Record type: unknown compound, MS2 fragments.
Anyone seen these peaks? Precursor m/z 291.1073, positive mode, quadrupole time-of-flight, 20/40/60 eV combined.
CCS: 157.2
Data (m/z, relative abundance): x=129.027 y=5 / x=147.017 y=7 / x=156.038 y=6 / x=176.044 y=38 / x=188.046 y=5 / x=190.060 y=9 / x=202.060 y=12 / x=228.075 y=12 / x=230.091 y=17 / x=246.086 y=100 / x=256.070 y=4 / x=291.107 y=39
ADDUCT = [M+H]+
FORMULA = C11H13F3N4O2
SMILES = NC(=O)C1(O)CCCN(c2nccc(C(F)(F)F)n2)C1
